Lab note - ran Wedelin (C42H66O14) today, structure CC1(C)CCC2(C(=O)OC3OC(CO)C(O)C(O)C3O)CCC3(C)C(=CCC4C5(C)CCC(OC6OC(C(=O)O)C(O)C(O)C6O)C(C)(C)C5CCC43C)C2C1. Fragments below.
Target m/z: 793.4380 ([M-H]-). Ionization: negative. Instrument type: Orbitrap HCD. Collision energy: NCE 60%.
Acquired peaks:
m/z  Intensity %  assignment
71.0133  10.1  C3H3O2-
72.9925  6.2  C2HO3-
75.0081  100.0  C2H3O3-
85.0289  72.2  C4H5O2-
87.0081  5.7  C3H3O3-
95.0132  10.8  C5H3O2-
99.0081  7.2  C4H3O3-
113.0238  41.5  C5H5O3-
157.0138  4.5  C6H5O5-
455.3518  34.2  C30H47O3-
497.3625  18.9  C32H49O4-
509.3625  5.6  C33H49O4-
569.3834  45.1  C35H53O6-
587.3938  7.1  C35H55O7-
631.3841  15.2  C36H55O9-
